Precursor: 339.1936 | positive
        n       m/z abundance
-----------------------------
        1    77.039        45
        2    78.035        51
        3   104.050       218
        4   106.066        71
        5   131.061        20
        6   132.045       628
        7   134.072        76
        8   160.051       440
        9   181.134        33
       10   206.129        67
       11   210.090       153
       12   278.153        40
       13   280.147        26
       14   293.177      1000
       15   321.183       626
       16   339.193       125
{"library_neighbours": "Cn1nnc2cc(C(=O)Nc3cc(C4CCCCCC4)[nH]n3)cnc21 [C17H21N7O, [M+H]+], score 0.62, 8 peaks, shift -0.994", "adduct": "[M+H]+", "neutral_mass": "338.1855", "formula": "C18H22N6O", "groups": "amide; benzene ring; pyrazole", "smiles": "Cn1nnc2ccc(C(=O)Nc3cc(CC4CCCCC4)n[nH]3)cc21", "instrument": "Bruker timsTOF Pro 2", "collision_energy": "40 eV", "ccs": "195.8"}
